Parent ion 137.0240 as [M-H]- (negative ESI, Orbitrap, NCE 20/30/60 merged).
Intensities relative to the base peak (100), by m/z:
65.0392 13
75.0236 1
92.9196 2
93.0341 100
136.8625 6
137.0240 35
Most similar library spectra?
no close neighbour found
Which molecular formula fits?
C7H6O3
Loss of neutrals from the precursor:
CO2 (carbon dioxide) to 93.0341
Which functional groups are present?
carboxylic acid, phenol, benzene ring
Best-matching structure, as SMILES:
O=C(O)c1ccccc1O
Assigned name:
salicylic acid
Occurs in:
Nicotiana tabacum, Filipendula ulmaria and 43 more
